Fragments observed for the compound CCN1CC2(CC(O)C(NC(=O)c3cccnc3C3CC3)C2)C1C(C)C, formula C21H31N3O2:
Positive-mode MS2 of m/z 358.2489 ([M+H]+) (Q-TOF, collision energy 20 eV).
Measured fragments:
s (> 30 %): [301.1913 [C18H25N2O2+], 358.2496 [C21H32N3O2+]]
m (5–30 %): [133.1015 [C10H13+], 146.0606 [C9H8NO+], 163.0869 [C9H11N2O+], 178.1598 [C12H20N+], 295.1809 [C19H23N2O+], 313.1922 [C19H25N2O2+], 340.2390 [C21H30N3O+]]
w (≤ 5 %): [196.1698 [C12H22NO+], 283.1806 [C18H23N2O+]]
